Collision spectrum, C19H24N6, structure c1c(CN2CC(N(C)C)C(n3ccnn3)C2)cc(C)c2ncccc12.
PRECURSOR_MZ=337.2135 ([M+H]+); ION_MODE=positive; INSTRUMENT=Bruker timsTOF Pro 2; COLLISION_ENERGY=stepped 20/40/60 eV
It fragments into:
84.081[0.041] / 96.068[0.034] / 111.092[0.058] / 113.108[0.035]
117.058[0.042] / 129.069[0.032] / 141.058[0.034] / 154.066[0.115]
155.072[0.062] / 156.082[1.000] / 158.095[0.072] / 223.124[0.035]
268.181[0.071] / 294.184[0.052] / 337.214[0.298]
Ion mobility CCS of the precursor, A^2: 183.7
